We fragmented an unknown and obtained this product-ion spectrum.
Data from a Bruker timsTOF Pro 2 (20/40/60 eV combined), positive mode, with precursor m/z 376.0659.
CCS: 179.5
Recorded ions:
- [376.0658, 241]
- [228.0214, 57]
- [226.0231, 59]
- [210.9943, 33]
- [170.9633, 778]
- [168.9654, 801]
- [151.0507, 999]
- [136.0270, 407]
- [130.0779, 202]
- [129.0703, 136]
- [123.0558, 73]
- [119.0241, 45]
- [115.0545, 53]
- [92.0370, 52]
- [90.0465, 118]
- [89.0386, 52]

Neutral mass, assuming [M+H]+: 376.0659 - 1.0073 = 375.0586 Da.
The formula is C17H18BrN3O2 (+1.0 ppm, RDBE 10).
Breaking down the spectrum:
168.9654 C7H6Br+, loss of C10H13N3O2
151.0507 C7H7N2O2+, loss of C10H12BrN
136.0270 C6H4N2O2+, loss of C11H15BrN
130.0779 C10H10+, loss of C7H9BrN3O2
129.0703 C10H9+, loss of C7H10BrN3O2
Correct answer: COc1ncccc1NC(=O)N1CC(Cc2ccccc2Br)C1 with formula C17H18BrN3O2
